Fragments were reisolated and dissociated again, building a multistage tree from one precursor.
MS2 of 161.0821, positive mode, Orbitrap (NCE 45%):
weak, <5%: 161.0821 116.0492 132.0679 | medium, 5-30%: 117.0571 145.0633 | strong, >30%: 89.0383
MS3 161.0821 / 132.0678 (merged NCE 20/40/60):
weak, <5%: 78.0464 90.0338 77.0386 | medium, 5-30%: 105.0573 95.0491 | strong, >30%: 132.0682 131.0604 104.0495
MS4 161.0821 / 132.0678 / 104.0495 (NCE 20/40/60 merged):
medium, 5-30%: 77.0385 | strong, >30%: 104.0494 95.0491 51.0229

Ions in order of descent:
C8H9N4+, minus HN2 gives C8H8N2+, minus CH2N gives C7H6N+
ADDUCT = [M+H]+
FORMULA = C8H8N4
NAME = hydralazine
SMILES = NNc1nncc2ccccc12
MAIN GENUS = Achillea
